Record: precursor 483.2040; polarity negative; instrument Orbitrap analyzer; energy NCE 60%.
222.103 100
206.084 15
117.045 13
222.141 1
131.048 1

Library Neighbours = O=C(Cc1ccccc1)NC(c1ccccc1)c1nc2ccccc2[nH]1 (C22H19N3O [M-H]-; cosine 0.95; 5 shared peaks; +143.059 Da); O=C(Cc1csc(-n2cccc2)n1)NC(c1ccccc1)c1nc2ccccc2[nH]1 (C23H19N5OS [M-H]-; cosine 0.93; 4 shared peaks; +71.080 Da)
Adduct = [M+HCOO]-
Formula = C27H26N4O2
Smiles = c1ccccc1C(NC(=O)Cc1cn(CCOC)c2ccccc12)c1nc2ccccc2[nH]1
